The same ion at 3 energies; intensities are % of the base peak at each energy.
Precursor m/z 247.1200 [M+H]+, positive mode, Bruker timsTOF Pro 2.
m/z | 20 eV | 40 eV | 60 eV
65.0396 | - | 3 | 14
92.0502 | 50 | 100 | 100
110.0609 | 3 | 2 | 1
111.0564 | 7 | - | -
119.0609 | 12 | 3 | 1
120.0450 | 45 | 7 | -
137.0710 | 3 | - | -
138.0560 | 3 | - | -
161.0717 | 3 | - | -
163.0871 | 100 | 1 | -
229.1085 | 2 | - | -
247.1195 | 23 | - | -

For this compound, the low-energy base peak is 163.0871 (C9H11N2O+) and the high-energy base peak is 92.0502 (C6H6N+).
Assign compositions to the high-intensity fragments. 163.0871 C9H11N2O+; 120.0450 C7H6NO+; 119.0609 C7H7N2+; 92.0502 C6H6N+. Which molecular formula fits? C12H14N4O2. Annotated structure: Cc1cccc(C(=O)NC(C)c2nc(C)no2)n1.
